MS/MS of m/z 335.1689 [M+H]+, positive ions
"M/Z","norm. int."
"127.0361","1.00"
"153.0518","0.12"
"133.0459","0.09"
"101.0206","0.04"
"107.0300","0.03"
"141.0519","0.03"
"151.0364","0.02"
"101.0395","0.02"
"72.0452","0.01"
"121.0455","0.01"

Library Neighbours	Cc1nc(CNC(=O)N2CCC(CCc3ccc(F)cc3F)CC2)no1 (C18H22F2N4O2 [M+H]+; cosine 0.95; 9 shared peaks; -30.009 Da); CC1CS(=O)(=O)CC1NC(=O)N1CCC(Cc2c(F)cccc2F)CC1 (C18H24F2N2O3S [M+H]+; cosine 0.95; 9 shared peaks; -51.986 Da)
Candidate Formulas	C17H20F2N4O (+3.3 ppm), C10H23N8O3P (-4.3 ppm), C11H23ClN8O2 (-4.9 ppm); 36 CHNOPSFCl formulas within 10 ppm
Formula	C17H20F2N4O
Fragments	153.0518 C9H7F2+; 127.0361 C7H5F2+
Smiles	O=C(CCn1ccnn1)NCC1(c2c(F)cccc2F)CCCC1
Instrument	Bruker timsTOF Pro 2
Collision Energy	60 eV
Ccs	177.4
